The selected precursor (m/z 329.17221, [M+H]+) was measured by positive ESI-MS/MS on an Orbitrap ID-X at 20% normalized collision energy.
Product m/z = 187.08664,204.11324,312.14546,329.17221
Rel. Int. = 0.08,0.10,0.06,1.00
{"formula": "C16H20N6O2", "fragments": "312.14546 C16H18N5O2+; 204.11324 C11H14N3O+; 187.08664 C11H11N2O+", "smiles": "CNC(=O)c1ccn(C2CCCN(c3ccncc3C(N)=O)C2)n1"}
